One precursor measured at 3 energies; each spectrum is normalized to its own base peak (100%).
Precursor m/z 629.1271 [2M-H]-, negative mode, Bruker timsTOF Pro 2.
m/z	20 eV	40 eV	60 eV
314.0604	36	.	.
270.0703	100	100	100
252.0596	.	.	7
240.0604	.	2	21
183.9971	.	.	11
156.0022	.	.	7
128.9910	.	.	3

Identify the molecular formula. C14H15ClFNO4
Assigned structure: O=C(NC(C(=O)O)c1ccc(Cl)c(F)c1)C1CCOCC1
